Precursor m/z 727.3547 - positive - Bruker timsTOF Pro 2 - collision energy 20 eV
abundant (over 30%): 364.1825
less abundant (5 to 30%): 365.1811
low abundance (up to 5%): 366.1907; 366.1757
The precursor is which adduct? [2M+H]+
MolecularFormula: C17H25N5O2S
